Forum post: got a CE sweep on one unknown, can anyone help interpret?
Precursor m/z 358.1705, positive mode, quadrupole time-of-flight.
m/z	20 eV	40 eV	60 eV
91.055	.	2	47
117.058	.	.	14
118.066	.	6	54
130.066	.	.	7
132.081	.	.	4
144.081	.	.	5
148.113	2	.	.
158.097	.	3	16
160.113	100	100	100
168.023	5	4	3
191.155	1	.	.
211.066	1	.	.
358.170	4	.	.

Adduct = [M+H]+
Fragments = 160.113 C11H14N+; 158.097 C11H12N+; 118.066 C8H8N+; 117.058 C8H7N+; 91.055 C7H7+
Formula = C18H23N5OS
Smiles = C1CCN(c2ccccc2CN(C)C(=O)Nc2nnc(C3CC3)s2)C1
